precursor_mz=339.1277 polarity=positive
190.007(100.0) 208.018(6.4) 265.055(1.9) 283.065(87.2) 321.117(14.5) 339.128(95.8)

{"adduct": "[M+H]+", "neutral_mass": "338.1201", "formula": "C18H18N4OS", "precursor_ion": "C18H19N4OS+", "smiles": "CC(C)(C)c1ccc(NC(=O)c2csc(-c3cnccn3)n2)cc1", "instrument": "Bruker timsTOF Pro 2", "collision_energy": "20 eV", "ccs": "188.7"}
